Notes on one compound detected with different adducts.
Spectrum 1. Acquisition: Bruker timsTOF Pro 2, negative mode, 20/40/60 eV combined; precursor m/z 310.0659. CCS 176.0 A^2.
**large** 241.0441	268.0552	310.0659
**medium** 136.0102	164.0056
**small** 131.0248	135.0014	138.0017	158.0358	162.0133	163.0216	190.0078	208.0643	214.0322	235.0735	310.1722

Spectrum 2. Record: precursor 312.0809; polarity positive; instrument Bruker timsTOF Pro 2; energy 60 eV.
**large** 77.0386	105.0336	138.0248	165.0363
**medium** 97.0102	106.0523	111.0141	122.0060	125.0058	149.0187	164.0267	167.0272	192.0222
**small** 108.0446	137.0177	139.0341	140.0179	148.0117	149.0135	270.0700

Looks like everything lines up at 311.0732 from 310.0659 as [M-H]-; 311.0736 from 312.0809 as [M+H]+ neutral.
Formula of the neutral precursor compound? C16H13N3O2S. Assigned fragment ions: from the [M-H]- precursor, 268.0552 C14H10N3OS-. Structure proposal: CC(=O)Nc1nc2ccc(NC(=O)c3ccccc3)cc2s1.
